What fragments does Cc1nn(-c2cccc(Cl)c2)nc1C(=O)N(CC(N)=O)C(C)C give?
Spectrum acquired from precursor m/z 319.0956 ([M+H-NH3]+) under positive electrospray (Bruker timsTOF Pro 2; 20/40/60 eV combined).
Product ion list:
strong (>30%): 220.027 [C10H7ClN3O+]
medium (5-30%): 99.000 111.000 [C6H4Cl+] 115.030 151.006 291.101 [C14H16ClN4O+]
weak (<5%): 116.037 123.000 123.996 137.016 319.096 [C15H16ClN4O2+]
CCS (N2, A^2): 175.2
